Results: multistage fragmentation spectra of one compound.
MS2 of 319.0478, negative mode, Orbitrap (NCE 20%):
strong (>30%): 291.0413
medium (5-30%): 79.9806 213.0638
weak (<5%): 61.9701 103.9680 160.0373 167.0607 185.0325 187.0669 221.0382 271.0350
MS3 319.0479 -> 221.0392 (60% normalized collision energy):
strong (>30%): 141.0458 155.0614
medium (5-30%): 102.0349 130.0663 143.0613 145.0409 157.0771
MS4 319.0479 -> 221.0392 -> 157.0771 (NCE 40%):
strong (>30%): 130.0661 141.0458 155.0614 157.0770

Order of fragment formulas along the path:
C11H10F3N4O2S- -(CHF3N2)-> C10H9N2O2S- -(O2S)-> C10H9N2-
Adduct	[M-H]-
Formula	C11H11F3N4O2S
Smiles	NS(=O)(=O)CCc1cn(-c2ccccc2C(F)(F)F)nn1
